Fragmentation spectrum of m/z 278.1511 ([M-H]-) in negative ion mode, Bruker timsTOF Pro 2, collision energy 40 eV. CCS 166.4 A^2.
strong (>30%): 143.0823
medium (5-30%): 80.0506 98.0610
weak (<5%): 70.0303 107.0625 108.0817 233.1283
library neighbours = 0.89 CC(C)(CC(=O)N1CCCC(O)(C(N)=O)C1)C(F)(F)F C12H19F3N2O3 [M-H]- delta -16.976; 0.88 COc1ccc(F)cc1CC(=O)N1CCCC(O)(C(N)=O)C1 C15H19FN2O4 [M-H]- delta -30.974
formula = C14H21N3O3
groups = amide; alcohol; piperidine
smiles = CC(C)c1[nH]ccc1C(=O)N1CCCC(O)(C(N)=O)C1
